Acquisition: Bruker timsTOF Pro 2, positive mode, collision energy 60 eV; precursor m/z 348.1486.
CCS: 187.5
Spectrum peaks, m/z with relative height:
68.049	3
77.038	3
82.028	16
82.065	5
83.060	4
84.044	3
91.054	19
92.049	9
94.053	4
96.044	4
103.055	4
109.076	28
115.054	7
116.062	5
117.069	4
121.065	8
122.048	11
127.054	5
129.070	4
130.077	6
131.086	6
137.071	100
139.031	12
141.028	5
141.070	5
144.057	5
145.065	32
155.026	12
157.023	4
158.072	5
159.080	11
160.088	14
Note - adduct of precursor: [M+H]+. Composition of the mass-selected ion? C18H23ClN3O2+. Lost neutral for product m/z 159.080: C7H12ClN3O. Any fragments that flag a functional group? 91.054 = benzyl/tropylium. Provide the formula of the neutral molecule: C18H22ClN3O2. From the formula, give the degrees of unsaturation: 9. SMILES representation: CCc1nn(C)cc1C(=O)N1CCC(c2cc(C)c(Cl)cc2O)C1.
